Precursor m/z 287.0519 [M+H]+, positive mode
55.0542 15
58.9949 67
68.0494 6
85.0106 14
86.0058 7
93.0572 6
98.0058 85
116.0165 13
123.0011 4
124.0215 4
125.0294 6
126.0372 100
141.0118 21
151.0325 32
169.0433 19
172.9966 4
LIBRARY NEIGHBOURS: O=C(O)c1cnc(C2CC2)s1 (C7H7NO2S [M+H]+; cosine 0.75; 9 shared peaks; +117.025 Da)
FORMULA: C11H14N2O3S2
PRECURSOR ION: C11H15N2O3S2+
FRAGMENTS: 169.0433 C7H9N2OS+, 151.0325 C7H7N2S+, 141.0118 C5H5N2OS+, 126.0372 C6H8NS+, 116.0165 C4H6NOS+, 98.0058 C4H4NS+, 58.9949 C2H3S+, 55.0542 C4H7+
SMILES: O=C(NS(=O)(=O)C1CCC1)c1cnc(C2CC2)s1
INSTRUMENT: Orbitrap ID-X
COLLISION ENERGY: NCE 60%
